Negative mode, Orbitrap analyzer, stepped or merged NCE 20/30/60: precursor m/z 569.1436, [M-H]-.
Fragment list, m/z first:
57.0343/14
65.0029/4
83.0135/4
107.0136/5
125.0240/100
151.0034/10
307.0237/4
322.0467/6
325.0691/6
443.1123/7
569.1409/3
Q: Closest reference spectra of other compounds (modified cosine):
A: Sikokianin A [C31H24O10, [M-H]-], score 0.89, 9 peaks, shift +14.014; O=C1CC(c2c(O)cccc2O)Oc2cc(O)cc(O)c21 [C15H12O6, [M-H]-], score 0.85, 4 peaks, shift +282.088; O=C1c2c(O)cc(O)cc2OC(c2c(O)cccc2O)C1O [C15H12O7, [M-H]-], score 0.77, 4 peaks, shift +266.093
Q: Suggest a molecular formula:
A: C32H26O10
Q: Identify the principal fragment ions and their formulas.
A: 443.1123 C26H19O7-; 322.0467 C18H10O6-; 151.0034 C7H3O4-; 125.0240 C6H5O3-; 57.0343 C3H5O-
Q: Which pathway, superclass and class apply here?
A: Shikimates and Phenylpropanoids; Flavonoids
Q: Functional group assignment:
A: ketone, phenol, methoxy, benzene ring
Q: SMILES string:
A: COc1ccc(C2Oc3cc(O)cc(O)c3C(=O)C2C2C(=O)c3c(O)cc(O)cc3OC2c2ccc(OC)cc2)cc1
Q: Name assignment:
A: (-)-CHAMAEJASMENIN B
